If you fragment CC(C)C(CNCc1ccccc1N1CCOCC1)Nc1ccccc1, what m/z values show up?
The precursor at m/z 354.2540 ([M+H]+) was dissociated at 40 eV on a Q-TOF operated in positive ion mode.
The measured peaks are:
117.057 3
118.065 8
120.081 5
131.074 4
132.081 3
133.089 4
134.097 3
146.097 27
148.113 23
176.108 100
Ion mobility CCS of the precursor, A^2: 187.7
